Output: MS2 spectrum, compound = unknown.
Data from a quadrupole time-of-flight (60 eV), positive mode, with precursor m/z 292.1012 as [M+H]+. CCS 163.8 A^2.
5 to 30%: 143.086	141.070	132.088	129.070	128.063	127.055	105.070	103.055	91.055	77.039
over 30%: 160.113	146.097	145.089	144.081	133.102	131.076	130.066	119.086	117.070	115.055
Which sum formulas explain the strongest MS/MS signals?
160.113 C11H14N+; 146.097 C10H12N+; 144.081 C10H10N+; 130.066 C9H8N+; 117.070 C9H9+
Interpret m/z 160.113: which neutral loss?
C4H4O3S
What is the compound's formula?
C15H17NO3S
Notes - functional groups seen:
sulfonamide; benzene ring; furan
What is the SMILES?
Cc1cc(C)c2c(c1)CN(S(=O)(=O)c1ccco1)CC2
Compound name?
2-(furan-2-sulfonyl)-5,7-dimethyl-1,2,3,4-tetrahydroisoquinoline
